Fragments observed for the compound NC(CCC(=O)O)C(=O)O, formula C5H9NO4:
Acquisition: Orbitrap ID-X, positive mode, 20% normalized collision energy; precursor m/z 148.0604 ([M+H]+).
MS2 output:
strong (>30%): 84.044 102.055
medium (5-30%): 130.050 148.060
weak (<5%): 56.049 85.028
